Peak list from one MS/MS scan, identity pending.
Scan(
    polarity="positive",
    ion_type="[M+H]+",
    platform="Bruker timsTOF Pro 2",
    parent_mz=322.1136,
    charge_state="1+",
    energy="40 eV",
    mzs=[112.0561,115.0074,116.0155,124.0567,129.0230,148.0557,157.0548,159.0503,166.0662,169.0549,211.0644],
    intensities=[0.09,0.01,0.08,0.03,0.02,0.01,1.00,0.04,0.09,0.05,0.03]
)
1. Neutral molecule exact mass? 321.1060
2. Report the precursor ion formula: C14H17FN5OS+
3. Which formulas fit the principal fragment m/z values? 166.0662 C9H9FNO+, 112.0561 C6H7FN+
4. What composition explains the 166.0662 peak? C9H9FNO+
5. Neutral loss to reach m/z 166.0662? C5H8N4S
6. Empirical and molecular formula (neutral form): C14H16FN5OS
7. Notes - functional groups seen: amide, thioether, benzene ring, aryl fluoride
8. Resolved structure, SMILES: Nc1nnc(SCCC(=O)Nc2cccc(F)c2)n1C1CC1
